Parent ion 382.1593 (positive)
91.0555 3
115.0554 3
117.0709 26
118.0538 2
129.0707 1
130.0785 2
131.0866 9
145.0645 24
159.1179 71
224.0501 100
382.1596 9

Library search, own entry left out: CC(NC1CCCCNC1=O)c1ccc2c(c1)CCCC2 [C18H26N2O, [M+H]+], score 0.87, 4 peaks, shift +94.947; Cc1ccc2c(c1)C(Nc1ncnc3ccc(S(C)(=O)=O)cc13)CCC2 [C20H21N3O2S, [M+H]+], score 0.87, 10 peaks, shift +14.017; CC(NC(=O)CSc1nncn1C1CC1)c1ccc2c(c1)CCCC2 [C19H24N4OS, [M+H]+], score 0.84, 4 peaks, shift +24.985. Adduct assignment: [M+H]+. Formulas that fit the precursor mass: C14H28F4NO2PS (+1.5 ppm), C21H23N3O2S (+2.4 ppm), C12H27Cl2F2N5O2 (+2.7 ppm), C13H24F5N3O2S (+2.8 ppm), C17H23N3O7 (-4.1 ppm); 91 CHNOPSFCl formulas within 10 ppm. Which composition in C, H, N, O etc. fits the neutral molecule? C21H23N3O2S. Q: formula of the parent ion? C21H24N3O2S+. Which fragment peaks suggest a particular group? 91.0555 = benzyl/tropylium. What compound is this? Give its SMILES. CC(Nc1ncnc2ccc(S(C)(=O)=O)cc12)c1ccc2c(c1)CCCC2. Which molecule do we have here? 6-methanesulfonyl-N-[1-(5,6,7,8-tetrahydronaphthalen-2-yl)ethyl]quinazolin-4-amine. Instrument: Bruker timsTOF Pro 2. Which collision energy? stepped 20/40/60 eV. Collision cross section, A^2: 202.1.
